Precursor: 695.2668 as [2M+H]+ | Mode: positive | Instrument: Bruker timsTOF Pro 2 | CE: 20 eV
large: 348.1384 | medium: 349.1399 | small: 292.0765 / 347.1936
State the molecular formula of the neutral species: C17H21N3O3S
